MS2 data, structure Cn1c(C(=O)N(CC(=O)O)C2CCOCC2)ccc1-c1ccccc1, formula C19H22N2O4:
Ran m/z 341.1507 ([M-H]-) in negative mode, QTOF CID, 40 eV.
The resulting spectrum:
110.0608 3 C6H8NO-
142.0652 40 C10H8N-
154.0661 57 C11H8N-
156.0816 100 C11H10N-
170.0607 4 C11H8NO-
197.0691 3
213.1044 12 C13H13N2O-
249.1367 2
CCS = 188.8
